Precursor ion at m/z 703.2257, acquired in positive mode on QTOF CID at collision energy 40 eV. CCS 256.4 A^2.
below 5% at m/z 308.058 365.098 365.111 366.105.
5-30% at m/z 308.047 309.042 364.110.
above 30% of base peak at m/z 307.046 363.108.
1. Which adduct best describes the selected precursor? [2M+Na]+
2. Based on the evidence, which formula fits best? C12H19F3N4O2S
